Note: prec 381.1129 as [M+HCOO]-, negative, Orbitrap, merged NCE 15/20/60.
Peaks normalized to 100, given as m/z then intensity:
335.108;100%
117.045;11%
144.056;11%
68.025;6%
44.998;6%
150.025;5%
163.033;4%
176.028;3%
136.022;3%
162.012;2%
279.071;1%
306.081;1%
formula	C17H16N6S
smiles	CCc1cc2c(NCc3ccc(-n4cncn4)cc3)ncnc2s1
